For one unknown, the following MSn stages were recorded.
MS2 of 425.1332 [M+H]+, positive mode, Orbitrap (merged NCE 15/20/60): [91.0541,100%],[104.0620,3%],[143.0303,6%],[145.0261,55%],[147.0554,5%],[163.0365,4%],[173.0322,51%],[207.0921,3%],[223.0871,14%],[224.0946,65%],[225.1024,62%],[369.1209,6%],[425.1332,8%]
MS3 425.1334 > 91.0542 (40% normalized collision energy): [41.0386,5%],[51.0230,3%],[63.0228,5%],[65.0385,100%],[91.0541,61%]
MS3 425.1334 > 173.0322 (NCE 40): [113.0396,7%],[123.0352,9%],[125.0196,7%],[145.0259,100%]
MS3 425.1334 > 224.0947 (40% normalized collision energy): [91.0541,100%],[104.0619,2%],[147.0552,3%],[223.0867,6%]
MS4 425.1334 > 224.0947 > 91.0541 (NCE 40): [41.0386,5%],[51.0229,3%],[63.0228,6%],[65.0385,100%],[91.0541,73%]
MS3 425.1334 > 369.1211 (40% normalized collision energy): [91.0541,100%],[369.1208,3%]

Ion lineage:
C21H16F3N6O+ -(C14H9F3N6O)-> C7H7+
Formula	C21H15F3N6O
Smiles	C(=O)(c1nnn(-c2ccc(C(F)(F)F)cc2)n1)N(Cc1ccccc1)c1ccccn1
